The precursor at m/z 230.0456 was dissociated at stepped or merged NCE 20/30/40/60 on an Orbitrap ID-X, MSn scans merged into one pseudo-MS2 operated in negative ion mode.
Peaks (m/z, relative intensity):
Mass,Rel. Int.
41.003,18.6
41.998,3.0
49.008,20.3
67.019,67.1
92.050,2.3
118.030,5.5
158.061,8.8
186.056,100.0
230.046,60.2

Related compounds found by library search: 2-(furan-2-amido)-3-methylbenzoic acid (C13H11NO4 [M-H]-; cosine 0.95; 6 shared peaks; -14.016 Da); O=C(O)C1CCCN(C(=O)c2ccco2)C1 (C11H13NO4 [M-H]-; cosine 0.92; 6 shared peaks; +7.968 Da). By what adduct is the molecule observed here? [M-H]-. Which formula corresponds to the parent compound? C12H9NO4. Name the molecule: 2-(furan-2-amido)benzoic acid. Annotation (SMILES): O=C(Nc1ccccc1C(=O)O)c1ccco1.
